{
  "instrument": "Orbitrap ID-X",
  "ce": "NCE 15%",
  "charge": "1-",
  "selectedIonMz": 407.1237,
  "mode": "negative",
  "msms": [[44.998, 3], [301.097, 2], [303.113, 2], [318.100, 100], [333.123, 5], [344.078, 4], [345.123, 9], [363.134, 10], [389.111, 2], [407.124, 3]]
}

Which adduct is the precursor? [M-H]-. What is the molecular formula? C22H20N2O6. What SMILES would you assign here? CCC1(O)C(=O)OCc2c1cc1n(c2=O)C(OCCO)c2cc3ccccc3nc2-1.
